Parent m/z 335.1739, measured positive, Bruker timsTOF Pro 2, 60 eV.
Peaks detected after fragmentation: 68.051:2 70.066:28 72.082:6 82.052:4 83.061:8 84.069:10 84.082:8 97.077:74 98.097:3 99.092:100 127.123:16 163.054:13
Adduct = [M+H]+
Formula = C13H26N4O4S
Smiles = CCC(C(=O)O)N1CCN(S(=O)(=O)N2CCN(C)CC2)CC1
